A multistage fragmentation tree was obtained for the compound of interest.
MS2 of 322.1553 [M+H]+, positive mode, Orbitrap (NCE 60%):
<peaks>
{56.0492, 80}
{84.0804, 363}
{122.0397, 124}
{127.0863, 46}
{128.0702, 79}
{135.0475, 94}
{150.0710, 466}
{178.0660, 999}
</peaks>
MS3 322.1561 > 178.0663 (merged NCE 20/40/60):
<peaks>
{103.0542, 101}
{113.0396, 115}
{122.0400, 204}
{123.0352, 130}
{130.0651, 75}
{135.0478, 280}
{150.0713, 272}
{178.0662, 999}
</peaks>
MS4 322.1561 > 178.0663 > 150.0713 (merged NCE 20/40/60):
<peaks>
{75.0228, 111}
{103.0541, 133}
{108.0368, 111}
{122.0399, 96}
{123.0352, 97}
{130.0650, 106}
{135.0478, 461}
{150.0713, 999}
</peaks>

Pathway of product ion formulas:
C16H21FN3O3+ -(C6H12N2O2)-> C10H9FNO+ -(CO)-> C9H9FN+
Empirical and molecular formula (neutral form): C16H20FN3O3. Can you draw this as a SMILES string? O=C(NC1CC(=O)N(c2cccc(F)c2)C1)N1CCC(O)CC1.
